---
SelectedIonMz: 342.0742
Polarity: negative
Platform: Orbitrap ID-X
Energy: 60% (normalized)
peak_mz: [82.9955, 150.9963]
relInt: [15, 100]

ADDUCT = [M-H]-
FORMULA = C17H17N3OS2
GROUPS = amide; benzene ring; thiophene
NAME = N-[5-(4-tert-butylphenyl)-1,3,4-thiadiazol-2-yl]thiophene-2-carboxamide
SMILES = CC(C)(C)c1ccc(-c2nnc(NC(=O)c3cccs3)s2)cc1
